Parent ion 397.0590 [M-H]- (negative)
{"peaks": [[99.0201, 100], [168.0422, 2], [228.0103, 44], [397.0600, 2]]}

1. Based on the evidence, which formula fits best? C16H13F3N4O3S
2. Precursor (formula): C16H12F3N4O3S-
3. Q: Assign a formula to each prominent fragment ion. 99.0201 C3H3N2O2-
4. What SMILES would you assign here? O=C(NCCN1C(=O)CNC1=O)c1csc(-c2cccc(C(F)(F)F)c2)n1
5. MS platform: Bruker timsTOF Pro 2
6. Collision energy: 40 eV
7. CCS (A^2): 191.5
